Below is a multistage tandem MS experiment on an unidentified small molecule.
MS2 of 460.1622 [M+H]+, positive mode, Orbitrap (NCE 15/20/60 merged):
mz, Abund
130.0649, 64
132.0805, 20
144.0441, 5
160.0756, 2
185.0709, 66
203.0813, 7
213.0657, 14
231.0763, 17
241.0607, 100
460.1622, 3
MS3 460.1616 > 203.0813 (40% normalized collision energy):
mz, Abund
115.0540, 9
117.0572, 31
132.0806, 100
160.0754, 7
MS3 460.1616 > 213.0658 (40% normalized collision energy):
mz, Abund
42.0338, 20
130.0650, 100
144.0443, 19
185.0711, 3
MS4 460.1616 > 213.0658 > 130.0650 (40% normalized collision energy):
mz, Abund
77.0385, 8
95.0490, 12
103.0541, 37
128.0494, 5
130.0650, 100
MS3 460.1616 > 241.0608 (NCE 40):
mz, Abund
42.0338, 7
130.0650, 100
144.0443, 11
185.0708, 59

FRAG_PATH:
C24H22N5O5+ -(C13H11N3O3)-> C11H11N2O2+
C24H22N5O5+ -(C12H13N3O3)-> C12H9N2O2+ -(C3HNO2)-> C9H8N+
C24H22N5O5+ -(C11H13N3O2)-> C13H9N2O3+
1. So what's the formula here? C24H21N5O5
2. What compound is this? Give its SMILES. CC1(c2cccc(CNC(=O)CN3C(=O)Cn4c(cc5ccccc54)C3=O)c2)NC(=O)NC1=O
